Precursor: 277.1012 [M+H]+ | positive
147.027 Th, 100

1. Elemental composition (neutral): C14H16N2O2S
2. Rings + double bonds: 8
3. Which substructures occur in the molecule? amide; tertiary amine; benzene ring; morpholine; thiophene
4. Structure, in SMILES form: NC(=O)C1COCCN1Cc1csc2ccccc12
5. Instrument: Bruker timsTOF Pro 2
6. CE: 20 eV
7. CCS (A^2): 161.4
